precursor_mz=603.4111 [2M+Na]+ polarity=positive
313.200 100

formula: C16H26N4O
fragments: 313.200 C16H26N4NaO+
instrument: Bruker timsTOF Pro 2
collision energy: 60 eV
ccs: 245.1
